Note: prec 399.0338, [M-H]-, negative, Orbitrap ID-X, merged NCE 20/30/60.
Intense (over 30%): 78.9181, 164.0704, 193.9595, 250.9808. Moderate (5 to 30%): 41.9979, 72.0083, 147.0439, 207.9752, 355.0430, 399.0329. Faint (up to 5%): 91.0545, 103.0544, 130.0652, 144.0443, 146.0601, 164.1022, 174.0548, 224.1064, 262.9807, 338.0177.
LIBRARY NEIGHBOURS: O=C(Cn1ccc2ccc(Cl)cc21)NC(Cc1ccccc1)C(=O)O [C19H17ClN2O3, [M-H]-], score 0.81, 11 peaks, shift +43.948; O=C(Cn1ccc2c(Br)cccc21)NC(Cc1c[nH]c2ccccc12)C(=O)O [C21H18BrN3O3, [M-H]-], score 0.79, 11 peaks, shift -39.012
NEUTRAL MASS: 400.0423
FORMULA: C19H17BrN2O3
DIAGNOSTIC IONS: 78.9181 = bromide; 41.9979 = cyanate
RDBE: 12
CLASS: Amino acids, peptides, and analogues
SMILES: O=C(Cn1ccc2c(Br)cccc21)NC(Cc1ccccc1)C(=O)O
